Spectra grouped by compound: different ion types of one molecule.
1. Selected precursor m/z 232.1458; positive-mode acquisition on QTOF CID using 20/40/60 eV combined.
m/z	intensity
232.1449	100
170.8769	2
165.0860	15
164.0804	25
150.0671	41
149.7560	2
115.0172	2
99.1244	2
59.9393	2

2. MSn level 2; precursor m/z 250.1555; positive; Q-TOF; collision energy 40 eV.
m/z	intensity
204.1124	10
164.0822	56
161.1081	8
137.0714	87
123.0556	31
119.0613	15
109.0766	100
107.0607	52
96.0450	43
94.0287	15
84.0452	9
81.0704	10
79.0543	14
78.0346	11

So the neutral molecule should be 249.1491 from 232.1458 as [M+H-H2O]+; 249.1482 from 250.1555 as [M+H]+.
{"formula": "C13H19N3O2", "fragments": "from the [M+H]+ precursor, 164.0822 C8H10N3O+; 137.0714 C7H9N2O+; 109.0766 C6H9N2+; 107.0607 C6H7N2+; 96.0450 C5H6NO+", "smiles": "Cc1nc(O)c2c(n1)CN(CC(O)C1CCC1)C2", "name": "6-(2-cyclobutyl-2-hydroxyethyl)-2-methyl-5H,6H,7H-pyrrolo[3,4-d]pyrimidin-4-ol"}
